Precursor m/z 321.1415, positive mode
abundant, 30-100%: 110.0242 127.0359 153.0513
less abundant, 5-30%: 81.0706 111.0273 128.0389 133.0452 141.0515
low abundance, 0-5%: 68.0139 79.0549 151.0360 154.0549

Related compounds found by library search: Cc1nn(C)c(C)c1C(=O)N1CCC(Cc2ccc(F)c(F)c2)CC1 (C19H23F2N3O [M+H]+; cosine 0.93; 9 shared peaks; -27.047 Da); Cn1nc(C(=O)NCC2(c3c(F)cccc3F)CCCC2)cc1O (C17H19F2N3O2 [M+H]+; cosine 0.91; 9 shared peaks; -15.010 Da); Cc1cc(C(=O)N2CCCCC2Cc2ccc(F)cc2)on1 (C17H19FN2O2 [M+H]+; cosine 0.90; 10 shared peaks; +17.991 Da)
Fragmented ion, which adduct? [M+H]+
Formulas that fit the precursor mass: C17H18F2N2O2 (+1.8 ppm), C14H25ClN2O2S (+5.3 ppm), C9H23ClF2N6S (-6.0 ppm), C19H25ClS (-7.3 ppm); 44 CHNOPSFCl formulas within 10 ppm
Chemical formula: C17H18F2N2O2
Which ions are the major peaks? 153.0513 C9H7F2+, 141.0515 C8H7F2+, 133.0452 C9H6F+, 127.0359 C7H5F2+, 110.0242 C5H4NO2+, 81.0706 C6H9+
Structure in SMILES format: Cc1ocnc1C(=O)NCC1(c2cccc(F)c2F)CCCC1
Instrument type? Bruker timsTOF Pro 2
Energy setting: 40 eV
Collision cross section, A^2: 167.5
